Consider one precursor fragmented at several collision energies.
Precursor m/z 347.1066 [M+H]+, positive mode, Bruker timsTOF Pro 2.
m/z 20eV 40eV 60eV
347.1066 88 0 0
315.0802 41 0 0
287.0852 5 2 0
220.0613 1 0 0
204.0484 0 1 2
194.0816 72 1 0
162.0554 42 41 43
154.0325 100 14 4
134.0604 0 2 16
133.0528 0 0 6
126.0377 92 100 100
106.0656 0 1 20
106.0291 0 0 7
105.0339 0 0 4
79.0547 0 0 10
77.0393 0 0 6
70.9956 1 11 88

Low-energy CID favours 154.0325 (C7H8NOS+), whereas high-energy CID favours 126.0377 (C6H8NS+).
Fragments: 315.0802 C16H15N2O3S+; 194.0816 C10H12NO3+; 162.0554 C9H8NO2+; 154.0325 C7H8NOS+; 134.0604 C8H8NO+; 126.0377 C6H8NS+; 106.0656 C7H8N+; 79.0547 C6H7+
Formula: C17H18N2O4S
Smiles: CCc1nc(CC(=O)N2CCOc3c(C(=O)OC)cccc32)cs1
